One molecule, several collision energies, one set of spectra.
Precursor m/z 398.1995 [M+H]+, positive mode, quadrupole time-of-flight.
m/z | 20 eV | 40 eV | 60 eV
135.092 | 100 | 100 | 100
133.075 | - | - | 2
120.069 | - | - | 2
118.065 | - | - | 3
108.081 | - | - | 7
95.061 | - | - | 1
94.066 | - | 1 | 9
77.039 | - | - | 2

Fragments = 135.092 C8H11N2+
Formula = C21H24FN5O2
Smiles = CN(C(=O)CCCc1nc(-c2ccc(F)cc2)no1)C1CCCc2c1cnn2C
